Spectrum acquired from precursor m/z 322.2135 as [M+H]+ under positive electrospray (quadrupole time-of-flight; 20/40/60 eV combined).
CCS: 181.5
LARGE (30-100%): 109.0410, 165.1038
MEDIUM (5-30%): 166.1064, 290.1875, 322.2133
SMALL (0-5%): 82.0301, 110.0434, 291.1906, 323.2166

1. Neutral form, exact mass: 321.2052
2. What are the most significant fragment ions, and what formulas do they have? 290.1875 C16H24N3O2+, 165.1038 C9H13N2O+, 109.0410 C5H5N2O+
3. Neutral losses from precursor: CH4O (methanol) to 290.1875
4. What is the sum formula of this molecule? C17H27N3O3
5. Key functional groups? ester; amide; methoxy; pyrazole
6. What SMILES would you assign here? c1nn(CC(C)C)c(C)c1C(=O)NC1CCCCC1C(=O)OC
